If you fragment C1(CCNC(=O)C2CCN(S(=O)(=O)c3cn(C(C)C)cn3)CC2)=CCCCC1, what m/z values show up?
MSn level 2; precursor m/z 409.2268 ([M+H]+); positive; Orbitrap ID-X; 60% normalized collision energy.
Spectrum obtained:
| m/z | rel. int. | ion |
|---|---|---|
| 256.111 | 24 | C11H18N3O2S+ |
| 214.064 | 7 | C8H12N3O2S+ |
| 202.064 | 70 | C7H12N3O2S+ |
| 191.048 | 100 | C6H11N2O3S+ |
| 190.064 | 6 | C6H12N3O2S+ |
| 160.017 | 23 | C4H6N3O2S+ |
| 159.059 | 12 | C6H11N2OS+ |
| 157.043 | 16 | C6H9N2OS+ |
| 149.001 | 13 |  |
| 141.048 | 15 |  |
| 110.060 | 8 | C6H8NO+ |
| 109.101 | 13 | C8H13+ |
| 83.073 | 9 | C5H9N+ |
| 82.065 | 19 | C5H8N+ |
| 70.065 | 7 | C4H8N+ |
| 67.054 | 48 | C5H7+ |
